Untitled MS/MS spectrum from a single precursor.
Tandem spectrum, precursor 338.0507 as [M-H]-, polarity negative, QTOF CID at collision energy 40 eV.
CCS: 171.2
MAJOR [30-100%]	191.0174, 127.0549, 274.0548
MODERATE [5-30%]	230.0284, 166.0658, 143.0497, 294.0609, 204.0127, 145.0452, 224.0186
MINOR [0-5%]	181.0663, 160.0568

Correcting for [M-H]-, the parent compound comes out at 338.0507 + 1.0073 = 339.0580 Da.
Even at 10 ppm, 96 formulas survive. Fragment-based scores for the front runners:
C13H8F3N5O3 +0.2 ppm, 100%
C15H14FNO5S +0.9 ppm, 100%
C11H13N7O2S2 +2.2 ppm, 100%
Although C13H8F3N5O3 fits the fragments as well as C15H14FNO5S does, the formula is C15H14FNO5S (+0.9 ppm, RDBE 9).
Given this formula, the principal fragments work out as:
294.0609 C14H13FNO3S-, loss of carbon dioxide (CO2)
274.0548 C14H12NO3S-, loss of CHFO2
230.0284 C12H8NO2S-, loss of C3H5FO3
191.0174 C10H7O2S-, loss of C5H6FNO3
127.0549 C10H7-, loss of C5H6FNO5S
Rough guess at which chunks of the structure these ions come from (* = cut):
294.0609 *C1CN(S(=O)(=O)c2ccc3ccccc3c2F)CCO1
274.0548 *c1c(S(=O)(=O)N2CCOC(*)C2)ccc2ccccc12
191.0174 *c1c(S(*)(=O)=O)ccc2ccccc12
127.0549 *c1ccc2ccccc2c1*
With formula C15H14FNO5S, the structure that explains the spectrum is O=C(O)C1CN(S(=O)(=O)c2ccc3ccccc3c2F)CCO1.
